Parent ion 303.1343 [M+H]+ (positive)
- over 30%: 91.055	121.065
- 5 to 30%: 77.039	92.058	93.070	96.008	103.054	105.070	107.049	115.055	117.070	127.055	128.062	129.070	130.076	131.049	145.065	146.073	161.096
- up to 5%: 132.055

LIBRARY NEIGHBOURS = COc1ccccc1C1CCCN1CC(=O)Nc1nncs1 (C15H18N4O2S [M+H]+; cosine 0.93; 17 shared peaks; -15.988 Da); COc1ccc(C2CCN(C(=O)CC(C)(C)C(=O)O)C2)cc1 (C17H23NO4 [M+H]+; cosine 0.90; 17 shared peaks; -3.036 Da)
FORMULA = C16H18N2O4
FRAGMENTS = 146.073 C10H10O+, 131.049 C9H7O+, 121.065 C8H9O+, 96.008 C4H2NO2+, 91.055 C7H7+
SMILES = COc1ccccc1C1CCCN1Cc1nc(C(=O)O)co1
INSTRUMENT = Bruker timsTOF Pro 2
COLLISION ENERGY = 60 eV
CCS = 166.2
